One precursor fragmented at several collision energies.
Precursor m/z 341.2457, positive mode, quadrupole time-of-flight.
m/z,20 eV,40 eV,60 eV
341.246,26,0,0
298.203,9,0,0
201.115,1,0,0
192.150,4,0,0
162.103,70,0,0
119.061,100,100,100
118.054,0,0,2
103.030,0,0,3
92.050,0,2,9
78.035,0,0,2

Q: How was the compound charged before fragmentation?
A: [M+H]+
Q: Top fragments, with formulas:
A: 162.103 C9H12N3+; 119.061 C7H7N2+
Q: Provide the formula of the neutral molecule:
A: C19H28N6
Q: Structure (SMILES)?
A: CN(Cc1cc(C#N)n(C)c1)CC1CCCN(C)C1c1ccnn1C
